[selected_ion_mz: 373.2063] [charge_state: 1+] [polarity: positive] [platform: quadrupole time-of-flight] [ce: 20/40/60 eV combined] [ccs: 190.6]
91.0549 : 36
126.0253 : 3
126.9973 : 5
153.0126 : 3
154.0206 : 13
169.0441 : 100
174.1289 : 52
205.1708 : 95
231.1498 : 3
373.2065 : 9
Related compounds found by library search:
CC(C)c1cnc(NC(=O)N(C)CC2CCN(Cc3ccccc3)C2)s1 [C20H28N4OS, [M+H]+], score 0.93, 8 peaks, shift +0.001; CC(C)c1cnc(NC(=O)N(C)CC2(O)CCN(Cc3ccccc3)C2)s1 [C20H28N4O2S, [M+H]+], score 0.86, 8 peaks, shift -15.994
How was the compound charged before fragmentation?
[M+H]+
Which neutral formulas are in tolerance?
C20H28N4OS (+1.7 ppm), C12H24F4N8O (-5.1 ppm), C21H29N2O2P (+6.3 ppm); 58 CHNOPSFCl formulas within 10 ppm
Provide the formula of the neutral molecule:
C20H28N4OS
MS2 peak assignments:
231.1498 C14H19N2O+, 205.1708 C13H21N2+, 174.1289 C12H16N+, 169.0441 C7H9N2OS+, 154.0206 C6H6N2OS+, 126.9973 C4H3N2OS+, 126.0253 C5H6N2S+, 91.0549 C7H7+
Top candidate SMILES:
CC(C)c1cnc(NC(=O)N(C)C2CCN(Cc3ccccc3)CC2)s1
